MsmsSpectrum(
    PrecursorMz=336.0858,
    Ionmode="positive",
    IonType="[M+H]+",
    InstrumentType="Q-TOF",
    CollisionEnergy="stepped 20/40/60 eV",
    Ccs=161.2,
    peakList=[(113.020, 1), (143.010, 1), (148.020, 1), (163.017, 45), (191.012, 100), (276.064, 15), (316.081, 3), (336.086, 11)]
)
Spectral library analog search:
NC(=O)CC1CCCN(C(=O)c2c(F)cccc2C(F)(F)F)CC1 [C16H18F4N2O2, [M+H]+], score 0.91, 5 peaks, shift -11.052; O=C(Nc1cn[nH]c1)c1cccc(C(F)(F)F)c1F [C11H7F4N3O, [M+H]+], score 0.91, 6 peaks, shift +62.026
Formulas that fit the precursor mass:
C10H19ClFNO8 (+0.6 ppm), C9H11F2N7O5 (-1.3 ppm), C14H13F4NO4 (+1.4 ppm), C17H15F2NO2S (-1.9 ppm), C7H16F3N7OS2 (-7.3 ppm); 86 CHNOPSFCl formulas within 10 ppm
What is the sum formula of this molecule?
C14H13F4NO4
What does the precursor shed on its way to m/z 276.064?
C2H4O2
Top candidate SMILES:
COC(=O)C1CN(C(=O)c2ccc(F)cc2C(F)(F)F)CCO1
Compound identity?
methyl 4-[4-fluoro-2-(trifluoromethyl)benzoyl]morpholine-2-carboxylate
